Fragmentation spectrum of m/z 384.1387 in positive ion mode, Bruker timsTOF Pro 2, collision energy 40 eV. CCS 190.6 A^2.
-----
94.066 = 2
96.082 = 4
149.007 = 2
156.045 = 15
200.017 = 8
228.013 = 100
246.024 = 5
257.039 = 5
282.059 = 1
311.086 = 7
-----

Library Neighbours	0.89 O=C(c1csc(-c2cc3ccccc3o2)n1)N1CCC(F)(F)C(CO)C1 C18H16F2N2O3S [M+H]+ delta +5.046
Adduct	[M+H]+
Formula	C20H21N3O3S
Precursor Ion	C20H22N3O3S+
Smiles	c1c(-c2nc(C(=O)N3CCC(C(=O)NCC)CC3)cs2)oc2ccccc12
